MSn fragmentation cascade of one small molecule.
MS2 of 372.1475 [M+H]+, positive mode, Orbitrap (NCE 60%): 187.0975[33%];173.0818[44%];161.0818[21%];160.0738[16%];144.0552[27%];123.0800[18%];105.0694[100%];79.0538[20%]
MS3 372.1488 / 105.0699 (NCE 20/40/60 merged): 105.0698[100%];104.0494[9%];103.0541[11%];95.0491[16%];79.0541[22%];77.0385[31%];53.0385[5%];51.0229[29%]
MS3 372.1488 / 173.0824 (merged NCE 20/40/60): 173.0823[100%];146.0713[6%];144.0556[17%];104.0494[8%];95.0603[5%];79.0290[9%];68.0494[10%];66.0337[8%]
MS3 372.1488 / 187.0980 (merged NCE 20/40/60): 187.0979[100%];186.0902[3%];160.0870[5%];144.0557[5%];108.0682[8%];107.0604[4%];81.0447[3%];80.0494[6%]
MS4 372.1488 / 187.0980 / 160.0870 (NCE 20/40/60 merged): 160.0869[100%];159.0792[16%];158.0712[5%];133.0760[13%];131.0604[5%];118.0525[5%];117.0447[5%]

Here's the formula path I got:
C18H22N5O2S+, minus C10H13N5O2S gives C8H9+
C18H22N5O2S+, minus C9H13NO2S gives C9H9N4+
C18H22N5O2S+, minus C8H11NO2S gives C10H11N4+, minus CHN gives C9H10N3+
{"formula": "C18H21N5O2S", "name": "N-(2-((6-(1H-pyrrol-1-yl)pyridazin-3-yl)amino)ethyl)-2,5-dimethylbenzenesulfonamide", "smiles": "Cc1ccc(C)c(S(=O)(=O)NCCNc2ccc(-n3cccc3)nn2)c1"}
